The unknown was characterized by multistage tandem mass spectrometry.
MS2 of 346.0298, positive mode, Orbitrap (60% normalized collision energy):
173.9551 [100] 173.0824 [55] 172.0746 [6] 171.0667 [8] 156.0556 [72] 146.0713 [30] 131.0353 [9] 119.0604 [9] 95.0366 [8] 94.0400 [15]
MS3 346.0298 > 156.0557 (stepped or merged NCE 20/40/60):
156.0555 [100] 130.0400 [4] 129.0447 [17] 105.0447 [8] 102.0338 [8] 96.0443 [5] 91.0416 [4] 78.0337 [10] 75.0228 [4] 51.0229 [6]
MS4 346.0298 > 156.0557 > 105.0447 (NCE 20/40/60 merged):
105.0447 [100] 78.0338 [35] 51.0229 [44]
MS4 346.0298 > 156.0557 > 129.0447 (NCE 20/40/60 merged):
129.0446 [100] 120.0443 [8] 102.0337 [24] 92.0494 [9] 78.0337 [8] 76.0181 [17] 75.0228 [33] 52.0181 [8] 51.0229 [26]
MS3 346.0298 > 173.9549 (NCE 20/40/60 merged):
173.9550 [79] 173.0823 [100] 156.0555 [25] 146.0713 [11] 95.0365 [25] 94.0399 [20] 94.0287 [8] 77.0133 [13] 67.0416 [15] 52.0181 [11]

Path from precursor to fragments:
C14H13BrN5O+ -(C5H7BrN2O)-> C9H6N3+ -(C3HN)-> C6H5N2+
C14H13BrN5O+ -(C5H7BrN2O)-> C9H6N3+ -(CHN)-> C8H5N2+
C14H13BrN5O+ -(C9H8N4)-> C5H5BrNO+
Adduct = [M+H]+
Formula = C14H12BrN5O
Smiles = C(#N)c1nccnc1N1CCC(Oc2ccncc2Br)C1
